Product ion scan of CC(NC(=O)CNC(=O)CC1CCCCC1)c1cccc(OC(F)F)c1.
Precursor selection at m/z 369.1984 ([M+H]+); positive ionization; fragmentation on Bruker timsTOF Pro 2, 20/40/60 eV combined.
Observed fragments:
97.102 21 C7H13+
103.055 18
121.066 29
125.097 27 C8H13O+
171.063 100 C9H9F2O+
182.119 52
188.089 14 C9H12F2NO+
245.111 28 C11H15F2N2O2+
